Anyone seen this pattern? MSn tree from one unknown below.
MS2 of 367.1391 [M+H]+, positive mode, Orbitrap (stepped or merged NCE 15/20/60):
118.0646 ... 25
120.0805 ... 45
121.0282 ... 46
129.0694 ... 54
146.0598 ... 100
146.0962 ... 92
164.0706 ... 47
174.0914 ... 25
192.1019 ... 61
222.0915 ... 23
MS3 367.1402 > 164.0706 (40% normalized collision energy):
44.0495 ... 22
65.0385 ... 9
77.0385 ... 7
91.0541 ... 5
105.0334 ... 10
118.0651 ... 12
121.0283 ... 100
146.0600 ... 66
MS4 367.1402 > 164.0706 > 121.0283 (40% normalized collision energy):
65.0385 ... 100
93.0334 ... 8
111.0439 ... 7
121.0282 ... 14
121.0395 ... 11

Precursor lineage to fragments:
C19H19N4O4+ -(C10H9N3O2)-> C9H10NO2+ -(C2H5N)-> C7H5O2+
Question: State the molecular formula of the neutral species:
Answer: C19H18N4O4
Question: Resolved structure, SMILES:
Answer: CC(C(=O)NC(Cc1ccccc1)C(=O)O)n1nnc2ccccc2c1=O
